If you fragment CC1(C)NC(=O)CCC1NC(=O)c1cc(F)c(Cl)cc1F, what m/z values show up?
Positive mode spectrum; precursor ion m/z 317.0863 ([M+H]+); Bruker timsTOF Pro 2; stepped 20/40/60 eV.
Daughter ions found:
large:
174.976 [C7H2ClF2O+]
medium:
126.092 [C7H12NO+]	146.981 [C6H2ClF2+]	300.060 [C14H13ClF2NO2+]	317.087 [C14H16ClF2N2O2+]
small:
84.081 [C5H10N+]	96.984	109.065 [C7H9O+]	125.108 [C7H13N2+]	192.003 [C7H5ClF2NO+]	272.065 [C13H13ClF2NO+]	299.076 [C14H14ClF2N2O+]
CCS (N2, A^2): 170.0
